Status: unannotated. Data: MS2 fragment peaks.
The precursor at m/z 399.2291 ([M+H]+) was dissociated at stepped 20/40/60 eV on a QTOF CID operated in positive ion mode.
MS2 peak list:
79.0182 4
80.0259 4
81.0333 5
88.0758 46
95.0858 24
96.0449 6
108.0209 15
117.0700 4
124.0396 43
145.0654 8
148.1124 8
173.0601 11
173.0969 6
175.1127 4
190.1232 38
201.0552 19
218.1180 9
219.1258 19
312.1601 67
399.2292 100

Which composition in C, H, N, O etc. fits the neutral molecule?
C23H30N2O4
Structural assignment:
O=C(NCC1(N2CCOCC2)CCCCC1)c1ccc(COc2ccccc2)o1
Which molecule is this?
N-{[1-(morpholin-4-yl)cyclohexyl]methyl}-5-(phenoxymethyl)furan-2-carboxamide
